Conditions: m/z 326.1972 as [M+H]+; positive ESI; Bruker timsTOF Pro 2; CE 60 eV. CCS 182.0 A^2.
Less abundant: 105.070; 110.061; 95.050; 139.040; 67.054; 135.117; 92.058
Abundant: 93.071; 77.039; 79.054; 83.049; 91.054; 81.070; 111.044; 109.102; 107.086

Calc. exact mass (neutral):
325.1889
Formula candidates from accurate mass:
C13H23F4N5 (+3.0 ppm), C17H27NO5 (+3.1 ppm), C11H28N5O4P (+6.3 ppm); 19 CHNOPSFCl formulas within 10 ppm
Proposed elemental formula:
C17H27NO5
Best-matching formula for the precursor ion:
C17H28NO5+
Suggested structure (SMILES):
O=C(NC1CCOC2(CCCCC2)C1)C1=CC(O)C(O)C(O)C1
